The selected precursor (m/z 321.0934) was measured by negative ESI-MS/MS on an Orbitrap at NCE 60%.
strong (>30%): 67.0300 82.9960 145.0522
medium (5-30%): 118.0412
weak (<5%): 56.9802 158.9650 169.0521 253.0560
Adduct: [M-H]-
Formula: C16H14N6S
Smiles: c1cnc2ncnc(NCC(c3ccsc3)n3cccn3)c2c1
